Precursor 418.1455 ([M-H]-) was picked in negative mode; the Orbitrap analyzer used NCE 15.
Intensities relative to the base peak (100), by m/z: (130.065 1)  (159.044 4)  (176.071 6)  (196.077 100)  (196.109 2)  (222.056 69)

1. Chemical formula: C25H22FNO4
2. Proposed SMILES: CC(Cc1ccccc1F)(NC(=O)OCC1c2ccccc2-c2ccccc21)C(=O)O
